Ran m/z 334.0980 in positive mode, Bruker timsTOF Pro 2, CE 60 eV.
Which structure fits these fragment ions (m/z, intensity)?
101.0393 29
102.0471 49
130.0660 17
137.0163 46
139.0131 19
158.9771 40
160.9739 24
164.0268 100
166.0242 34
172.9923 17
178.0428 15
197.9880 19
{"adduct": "[M+H]+", "formula": "C15H21Cl2NO3", "fragments": "164.0268 C9H7ClN+; 137.0163 C8H6Cl+; 102.0471 C8H6+", "groups": "alcohol; tertiary amine; benzene ring; morpholine; aryl chloride", "name": "1-[2-(3,4-dichlorophenyl)morpholin-4-yl]-3-ethoxypropan-2-ol", "smiles": "Clc1ccc(C2CN(CC(O)COCC)CCO2)cc1Cl"}
